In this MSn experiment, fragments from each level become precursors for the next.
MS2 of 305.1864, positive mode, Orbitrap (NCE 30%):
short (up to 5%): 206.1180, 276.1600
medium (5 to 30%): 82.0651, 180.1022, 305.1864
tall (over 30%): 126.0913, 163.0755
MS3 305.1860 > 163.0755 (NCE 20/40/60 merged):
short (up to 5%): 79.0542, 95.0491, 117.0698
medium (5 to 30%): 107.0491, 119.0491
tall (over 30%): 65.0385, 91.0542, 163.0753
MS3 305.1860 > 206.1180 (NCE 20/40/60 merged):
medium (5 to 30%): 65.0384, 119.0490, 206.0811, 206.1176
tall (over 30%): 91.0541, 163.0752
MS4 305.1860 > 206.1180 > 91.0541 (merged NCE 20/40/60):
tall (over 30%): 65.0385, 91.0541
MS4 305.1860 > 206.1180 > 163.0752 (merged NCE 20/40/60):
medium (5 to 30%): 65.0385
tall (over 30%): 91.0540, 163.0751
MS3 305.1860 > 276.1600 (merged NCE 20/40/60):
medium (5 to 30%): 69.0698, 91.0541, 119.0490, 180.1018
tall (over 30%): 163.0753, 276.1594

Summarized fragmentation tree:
C17H25N2O3+ -(C7H14N2O)-> C10H11O2+
C17H25N2O3+ -(C5H9NO)-> C12H16NO2+ -(C5H9NO2)-> C7H7+
C17H25N2O3+ -(C5H9NO)-> C12H16NO2+ -(C2H5N)-> C10H11O2+
C17H25N2O3+ -(CH3N)-> C16H22NO3+
1. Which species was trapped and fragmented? [M+H]+
2. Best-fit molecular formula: C17H24N2O3
3. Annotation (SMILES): O1CCOc2ccc(CCNC(=O)CCC3CCNC3)cc21
